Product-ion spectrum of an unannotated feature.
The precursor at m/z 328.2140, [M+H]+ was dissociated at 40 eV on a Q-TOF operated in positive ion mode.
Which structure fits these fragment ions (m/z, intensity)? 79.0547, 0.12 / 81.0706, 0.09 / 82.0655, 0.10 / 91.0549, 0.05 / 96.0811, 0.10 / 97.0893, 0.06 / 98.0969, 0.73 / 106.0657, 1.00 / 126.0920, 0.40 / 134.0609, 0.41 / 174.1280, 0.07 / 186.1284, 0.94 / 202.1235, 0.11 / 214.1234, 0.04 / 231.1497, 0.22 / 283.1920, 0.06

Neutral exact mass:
327.2059
Ion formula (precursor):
C18H26N5O+
Dominant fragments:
186.1284 C13H16N+; 134.0609 C8H8NO+; 126.0920 C7H12NO+; 106.0657 C7H8N+; 98.0969 C6H12N+
Which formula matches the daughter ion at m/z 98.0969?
C6H12N+
Lost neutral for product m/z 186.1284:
C5H10N4O
What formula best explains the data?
C18H25N5O
Rings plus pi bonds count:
9
Structural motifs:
amide; tertiary amine; benzene ring; piperidine
Q: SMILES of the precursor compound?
Cc1nc(C)n(CC2CCCCN2C(C(N)=O)c2ccccc2)n1
Proposed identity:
2-{2-[(3,5-dimethyl-1H-1,2,4-triazol-1-yl)methyl]piperidin-1-yl}-2-phenylacetamide
